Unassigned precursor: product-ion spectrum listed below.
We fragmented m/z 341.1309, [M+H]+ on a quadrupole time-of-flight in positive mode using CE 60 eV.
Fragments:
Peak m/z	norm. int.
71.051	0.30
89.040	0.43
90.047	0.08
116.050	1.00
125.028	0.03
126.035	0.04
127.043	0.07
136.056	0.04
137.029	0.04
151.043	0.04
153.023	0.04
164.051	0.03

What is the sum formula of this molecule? C19H17FN2O3
Structure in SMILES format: N#Cc1cccc(COc2ccc(NC(=O)C3CCCO3)cc2F)c1
